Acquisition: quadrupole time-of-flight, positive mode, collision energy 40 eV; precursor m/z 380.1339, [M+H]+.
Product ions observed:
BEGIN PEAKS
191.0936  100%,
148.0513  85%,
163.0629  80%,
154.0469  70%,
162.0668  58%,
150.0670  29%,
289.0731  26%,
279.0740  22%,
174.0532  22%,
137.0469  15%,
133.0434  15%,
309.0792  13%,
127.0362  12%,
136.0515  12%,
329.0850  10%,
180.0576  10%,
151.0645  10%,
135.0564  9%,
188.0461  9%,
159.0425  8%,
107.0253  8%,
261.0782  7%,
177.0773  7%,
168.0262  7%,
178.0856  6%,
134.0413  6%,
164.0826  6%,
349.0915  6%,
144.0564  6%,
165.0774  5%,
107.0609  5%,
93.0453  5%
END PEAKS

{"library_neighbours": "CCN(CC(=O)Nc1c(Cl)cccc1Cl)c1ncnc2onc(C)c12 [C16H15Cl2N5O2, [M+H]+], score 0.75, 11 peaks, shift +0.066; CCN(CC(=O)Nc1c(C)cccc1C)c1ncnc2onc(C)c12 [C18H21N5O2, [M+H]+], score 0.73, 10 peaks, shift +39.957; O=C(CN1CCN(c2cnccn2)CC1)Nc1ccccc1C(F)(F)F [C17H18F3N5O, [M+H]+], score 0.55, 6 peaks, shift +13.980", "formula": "C17H16F3N5O2", "fragments": "349.0915 C16H12F3N4O2+; 329.0850 C16H11F2N4O2+; 188.0461 C9H6N3O2+; 177.0773 C8H9N4O+; 174.0532 C8H7F3N+; 165.0774 C7H9N4O+; 154.0469 C8H6F2N+", "smiles": "N(C(=O)CN(CC)c1ncnc2onc(C)c12)c1ccccc1C(F)(F)F"}
